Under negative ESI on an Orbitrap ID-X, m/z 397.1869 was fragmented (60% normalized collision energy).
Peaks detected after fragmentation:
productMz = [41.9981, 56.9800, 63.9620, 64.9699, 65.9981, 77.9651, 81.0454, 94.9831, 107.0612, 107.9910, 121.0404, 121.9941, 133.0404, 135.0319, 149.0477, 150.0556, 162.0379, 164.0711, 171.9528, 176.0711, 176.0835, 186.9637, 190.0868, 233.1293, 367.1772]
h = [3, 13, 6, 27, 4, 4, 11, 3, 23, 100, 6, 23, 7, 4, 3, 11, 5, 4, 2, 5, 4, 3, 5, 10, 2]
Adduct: [M-H]-
Formula: C21H26N4O4
